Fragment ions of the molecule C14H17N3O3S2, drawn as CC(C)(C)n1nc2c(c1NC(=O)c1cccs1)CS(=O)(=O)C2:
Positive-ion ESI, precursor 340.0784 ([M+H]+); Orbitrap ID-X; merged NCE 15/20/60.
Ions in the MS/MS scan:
strong [> 30 %] | 110.990 [C5H3OS+], 220.054 [C10H10N3OS+], 284.016 [C10H10N3O3S2+]
weak [≤ 5 %] | 57.070 [C4H9+], 108.055, 111.055, 136.050
